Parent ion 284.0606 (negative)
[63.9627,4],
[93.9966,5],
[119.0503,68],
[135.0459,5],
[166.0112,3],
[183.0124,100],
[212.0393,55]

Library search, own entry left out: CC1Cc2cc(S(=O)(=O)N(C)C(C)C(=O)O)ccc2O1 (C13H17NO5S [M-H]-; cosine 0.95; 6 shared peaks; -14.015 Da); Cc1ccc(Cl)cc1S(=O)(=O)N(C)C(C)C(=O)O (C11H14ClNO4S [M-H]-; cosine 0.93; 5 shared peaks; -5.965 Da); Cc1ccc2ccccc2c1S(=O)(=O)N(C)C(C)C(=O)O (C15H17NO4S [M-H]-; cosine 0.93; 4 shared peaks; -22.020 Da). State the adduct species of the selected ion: [M-H]-. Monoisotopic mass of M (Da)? 285.0671. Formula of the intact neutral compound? C12H15NO5S. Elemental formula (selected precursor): C12H14NO5S-. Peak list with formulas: 212.0393 C9H10NO3S-; 183.0124 C8H7O3S-; 119.0503 C8H7O-; 93.9966 CH4NO2S-; 63.9627 O2S-. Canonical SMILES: CC(C(=O)O)N(C)S(=O)(=O)c1ccc2c(c1)CCO2. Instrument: Bruker timsTOF Pro 2. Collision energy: 40 eV. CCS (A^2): 166.3.
